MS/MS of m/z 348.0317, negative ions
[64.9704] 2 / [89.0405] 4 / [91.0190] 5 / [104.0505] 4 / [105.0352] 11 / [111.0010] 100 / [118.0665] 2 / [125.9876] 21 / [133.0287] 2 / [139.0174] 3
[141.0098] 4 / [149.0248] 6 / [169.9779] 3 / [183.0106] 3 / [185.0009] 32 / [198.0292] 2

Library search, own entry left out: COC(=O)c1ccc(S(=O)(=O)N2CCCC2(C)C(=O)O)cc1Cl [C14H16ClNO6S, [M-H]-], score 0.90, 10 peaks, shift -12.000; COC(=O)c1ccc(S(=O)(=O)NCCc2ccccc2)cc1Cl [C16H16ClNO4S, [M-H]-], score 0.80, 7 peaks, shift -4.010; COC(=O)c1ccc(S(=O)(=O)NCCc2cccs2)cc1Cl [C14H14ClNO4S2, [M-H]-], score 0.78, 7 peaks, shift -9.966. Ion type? [M-H]-. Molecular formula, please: C13H16ClNO6S. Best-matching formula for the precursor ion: C13H15ClNO6S-. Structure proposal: CCC(C(=O)O)N(C)S(=O)(=O)c1ccc(C(=O)OC)c(Cl)c1. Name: 2-[N-methyl-3-chloro-4-(methoxycarbonyl)benzenesulfonamido]butanoic acid. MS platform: Bruker timsTOF Pro 2. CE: 60 eV. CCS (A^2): 177.4.
